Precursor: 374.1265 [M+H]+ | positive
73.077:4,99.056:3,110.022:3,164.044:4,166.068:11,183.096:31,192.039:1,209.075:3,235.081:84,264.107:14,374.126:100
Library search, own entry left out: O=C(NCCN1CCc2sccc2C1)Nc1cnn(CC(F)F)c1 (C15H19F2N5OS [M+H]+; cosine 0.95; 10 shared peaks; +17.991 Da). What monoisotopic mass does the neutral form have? 373.1184. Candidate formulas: C10H21F5N3O4P (+0.6 ppm), C15H18F3N5OS (+2.2 ppm), C15H21FN3O5P (-2.8 ppm), C11H17FN9O3P (+4.4 ppm), C20H15N5O3 (+4.6 ppm); 101 CHNOPSFCl formulas within 10 ppm. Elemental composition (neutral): C15H18F3N5OS. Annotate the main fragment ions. 264.107 C9H13F3N5O+, 235.081 C8H10F3N4O+, 166.068 C9H12NS+. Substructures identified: tertiary amine, urea, thiophene, pyrazole, trifluoromethyl. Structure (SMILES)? O=C(NCCN1CCc2sccc2C1)Nc1cnn(CC(F)(F)F)c1. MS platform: Bruker timsTOF Pro 2. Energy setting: 20/40/60 eV combined. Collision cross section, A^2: 188.2.
